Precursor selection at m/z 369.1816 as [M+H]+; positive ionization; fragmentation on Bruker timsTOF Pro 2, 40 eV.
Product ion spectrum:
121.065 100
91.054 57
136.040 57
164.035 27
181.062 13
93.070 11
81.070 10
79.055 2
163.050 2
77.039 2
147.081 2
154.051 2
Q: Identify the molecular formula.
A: C21H24N2O4
Q: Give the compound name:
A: methyl 6-({[1-(2-methoxyphenyl)cyclopentyl]methyl}carbamoyl)pyridine-3-carboxylate
Q: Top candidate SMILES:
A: c1cccc(C2(CNC(=O)c3ccc(C(=O)OC)cn3)CCCC2)c1OC
